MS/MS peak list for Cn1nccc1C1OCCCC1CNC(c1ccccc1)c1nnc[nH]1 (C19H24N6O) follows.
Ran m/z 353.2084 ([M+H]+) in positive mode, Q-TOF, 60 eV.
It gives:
77.0386 19
91.0543 44
95.0608 14
103.0543 15
104.0498 18
117.0574 8
121.0758 7
131.0609 100
137.0715 7
157.0634 7
158.0719 82
167.1186 33
